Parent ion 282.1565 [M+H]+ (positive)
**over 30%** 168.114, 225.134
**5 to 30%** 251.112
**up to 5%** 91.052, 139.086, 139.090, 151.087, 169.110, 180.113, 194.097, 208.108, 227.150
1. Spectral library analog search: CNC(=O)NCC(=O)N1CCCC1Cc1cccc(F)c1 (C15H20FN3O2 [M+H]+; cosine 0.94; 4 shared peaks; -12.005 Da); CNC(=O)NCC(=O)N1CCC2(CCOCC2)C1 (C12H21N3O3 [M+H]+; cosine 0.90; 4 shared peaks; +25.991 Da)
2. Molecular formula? C12H19N5O3
3. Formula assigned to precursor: C12H20N5O3+
4. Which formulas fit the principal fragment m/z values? 251.112 C11H15N4O3+, 225.134 C10H17N4O2+, 168.114 C8H14N3O+
5. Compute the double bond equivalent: 6
6. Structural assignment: C1CC(c2nc(C)no2)CN(C(=O)CNC(=O)NC)C1
7. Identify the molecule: 3-methyl-1-{2-[3-(3-methyl-1,2,4-oxadiazol-5-yl)piperidin-1-yl]-2-oxoethyl}urea
8. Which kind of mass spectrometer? Bruker timsTOF Pro 2
9. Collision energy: 20 eV
10. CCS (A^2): 158.8
